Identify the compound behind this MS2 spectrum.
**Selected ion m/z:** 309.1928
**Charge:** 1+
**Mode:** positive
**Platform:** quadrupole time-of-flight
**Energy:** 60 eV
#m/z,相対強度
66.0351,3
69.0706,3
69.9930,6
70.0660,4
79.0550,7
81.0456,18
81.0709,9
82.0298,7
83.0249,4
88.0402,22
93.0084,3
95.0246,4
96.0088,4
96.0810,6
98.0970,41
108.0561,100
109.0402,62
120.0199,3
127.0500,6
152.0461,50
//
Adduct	[M+H]+
Formula	C15H24N4O3
Smiles	c1cnc(OC)nc1NC(=O)N1CCCC(OCCC)CC1
